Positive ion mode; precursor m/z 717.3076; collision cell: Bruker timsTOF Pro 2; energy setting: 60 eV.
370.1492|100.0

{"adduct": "[2M+Na]+", "neutral_mass": "347.1594", "formula": "C16H21N5O4", "smiles": "COC(=O)C(NC(=O)c1cc(=O)n(-c2nc(C)cc(C)n2)[nH]1)C(C)C"}
